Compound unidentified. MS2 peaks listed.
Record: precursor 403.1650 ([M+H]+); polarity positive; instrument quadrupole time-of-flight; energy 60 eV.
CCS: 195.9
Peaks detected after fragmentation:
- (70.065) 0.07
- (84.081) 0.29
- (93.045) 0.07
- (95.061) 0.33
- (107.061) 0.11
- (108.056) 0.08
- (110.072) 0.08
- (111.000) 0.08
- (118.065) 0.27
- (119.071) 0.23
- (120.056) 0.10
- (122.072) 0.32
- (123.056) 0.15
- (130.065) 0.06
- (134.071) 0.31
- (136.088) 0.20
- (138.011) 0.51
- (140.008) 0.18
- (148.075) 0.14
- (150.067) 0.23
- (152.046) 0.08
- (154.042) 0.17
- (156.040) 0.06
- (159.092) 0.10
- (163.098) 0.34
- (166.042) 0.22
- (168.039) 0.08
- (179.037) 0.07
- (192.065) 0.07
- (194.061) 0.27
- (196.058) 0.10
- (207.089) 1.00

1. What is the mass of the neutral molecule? 402.1571
2. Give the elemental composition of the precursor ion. C19H24ClN6O2+
3. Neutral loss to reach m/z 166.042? C10H15N5O2
4. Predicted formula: C19H23ClN6O2
5. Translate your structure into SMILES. Cn1c(=O)c2c(ncn2CCN2CCN(c3ccccc3Cl)CC2)n(C)c1=O
